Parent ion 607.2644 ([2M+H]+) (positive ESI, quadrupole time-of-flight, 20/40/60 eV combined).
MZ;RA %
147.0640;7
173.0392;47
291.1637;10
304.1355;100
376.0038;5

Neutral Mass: 303.1271
Formula: C17H18FNO3
Fragments: 173.0392 C11H6FO+
Smiles: COC1CC(CO)N(C(=O)c2ccc(F)c3ccccc23)C1
